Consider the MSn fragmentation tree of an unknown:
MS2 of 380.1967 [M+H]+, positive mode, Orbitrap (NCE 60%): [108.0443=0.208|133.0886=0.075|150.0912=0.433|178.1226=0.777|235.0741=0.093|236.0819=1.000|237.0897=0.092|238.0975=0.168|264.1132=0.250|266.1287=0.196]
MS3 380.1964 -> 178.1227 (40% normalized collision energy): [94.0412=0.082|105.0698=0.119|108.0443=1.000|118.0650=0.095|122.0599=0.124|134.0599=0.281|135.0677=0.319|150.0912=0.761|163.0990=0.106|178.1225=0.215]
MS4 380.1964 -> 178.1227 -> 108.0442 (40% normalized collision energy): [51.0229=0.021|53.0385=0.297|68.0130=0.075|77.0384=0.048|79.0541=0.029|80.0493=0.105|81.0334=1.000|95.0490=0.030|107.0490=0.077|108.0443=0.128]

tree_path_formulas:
C22H26N3O3+ -(C11H10N2O2)-> C11H16NO+
Write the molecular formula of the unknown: C22H25N3O3
What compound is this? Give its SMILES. CCCN(c1ccc(OCC)cc1)c1nc(C(=O)OCC)nc2ccccc12
